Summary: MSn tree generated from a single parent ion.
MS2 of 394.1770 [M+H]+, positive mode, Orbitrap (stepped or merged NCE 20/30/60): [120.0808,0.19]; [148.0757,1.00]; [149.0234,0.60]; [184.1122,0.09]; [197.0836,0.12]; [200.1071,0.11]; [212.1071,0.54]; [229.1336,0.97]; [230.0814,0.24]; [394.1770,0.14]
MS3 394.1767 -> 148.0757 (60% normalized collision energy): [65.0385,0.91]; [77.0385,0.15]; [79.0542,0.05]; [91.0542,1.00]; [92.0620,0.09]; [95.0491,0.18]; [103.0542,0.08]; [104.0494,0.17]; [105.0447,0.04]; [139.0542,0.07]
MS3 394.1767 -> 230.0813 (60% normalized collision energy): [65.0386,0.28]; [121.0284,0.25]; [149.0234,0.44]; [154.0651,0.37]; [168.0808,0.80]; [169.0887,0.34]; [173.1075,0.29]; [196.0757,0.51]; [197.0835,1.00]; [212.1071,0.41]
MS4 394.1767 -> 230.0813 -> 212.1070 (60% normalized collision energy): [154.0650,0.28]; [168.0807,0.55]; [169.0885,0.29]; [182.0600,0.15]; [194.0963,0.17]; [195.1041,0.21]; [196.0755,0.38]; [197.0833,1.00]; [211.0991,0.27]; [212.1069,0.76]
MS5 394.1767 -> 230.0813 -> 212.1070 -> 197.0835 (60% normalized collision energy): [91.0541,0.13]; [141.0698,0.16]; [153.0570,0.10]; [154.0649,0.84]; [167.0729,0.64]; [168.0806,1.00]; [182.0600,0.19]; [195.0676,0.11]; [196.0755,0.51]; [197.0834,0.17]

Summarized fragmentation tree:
C22H24N3O4+ -(C13H14N2O3)-> C9H10NO+
C22H24N3O4+ -(C9H12N2O)-> C13H12NO3+
Question: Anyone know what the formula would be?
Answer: C22H23N3O4
Question: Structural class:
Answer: N-acylpiperidines
Question: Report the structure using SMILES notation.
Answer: Cc1ccc2c(c1)C(=O)NC1(CCN(C(=O)c3ccc4c(c3)OCO4)CC1)N2C
